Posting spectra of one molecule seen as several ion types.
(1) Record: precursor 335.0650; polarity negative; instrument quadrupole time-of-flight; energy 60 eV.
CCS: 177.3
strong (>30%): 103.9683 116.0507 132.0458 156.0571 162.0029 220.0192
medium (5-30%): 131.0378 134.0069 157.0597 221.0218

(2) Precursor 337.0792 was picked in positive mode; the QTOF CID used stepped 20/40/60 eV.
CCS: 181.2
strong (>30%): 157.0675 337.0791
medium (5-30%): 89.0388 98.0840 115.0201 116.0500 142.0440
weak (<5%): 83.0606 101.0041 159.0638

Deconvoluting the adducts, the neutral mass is 336.0723 from 335.0650 as [M-H]-; 336.0719 from 337.0792 as [M+H]+.
1. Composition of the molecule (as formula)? C14H16N4O2S2
2. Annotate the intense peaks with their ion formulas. from the [M+H]+ precursor, 142.0440 C5H8N3S+; 116.0500 C8H6N+; 89.0388 C7H5+
3. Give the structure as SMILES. Cc1cc(C#N)ccc1S(=O)(=O)Nc1nnc(C(C)(C)C)s1
4. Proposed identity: N-(5-tert-butyl-1,3,4-thiadiazol-2-yl)-4-cyano-2-methylbenzene-1-sulfonamide
